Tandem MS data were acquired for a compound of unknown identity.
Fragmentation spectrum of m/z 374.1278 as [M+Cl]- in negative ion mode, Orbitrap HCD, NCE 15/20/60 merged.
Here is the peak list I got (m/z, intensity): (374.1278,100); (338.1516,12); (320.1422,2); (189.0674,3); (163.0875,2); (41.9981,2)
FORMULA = C19H21N3O3
SMILES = c1cccc(C(=O)NCCNC(=O)NC2c3ccccc3CC2O)c1
